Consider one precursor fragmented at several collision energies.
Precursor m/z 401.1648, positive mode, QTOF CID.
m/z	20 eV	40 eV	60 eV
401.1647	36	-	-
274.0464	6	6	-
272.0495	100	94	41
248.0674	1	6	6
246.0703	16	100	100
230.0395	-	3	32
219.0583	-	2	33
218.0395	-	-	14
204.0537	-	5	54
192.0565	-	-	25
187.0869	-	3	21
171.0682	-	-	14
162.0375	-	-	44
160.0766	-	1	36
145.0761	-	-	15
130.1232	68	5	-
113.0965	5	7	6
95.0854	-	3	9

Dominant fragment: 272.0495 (C13H10N3O2S+) at low energy, 246.0703 (C12H12N3OS+) at high energy.
adduct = [M+H]+
formula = C20H24N4O3S
smiles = CC1(CNC(=O)Nc2nc(-c3ccc4c(c3)CCC(=O)N4)cs2)CCOCC1
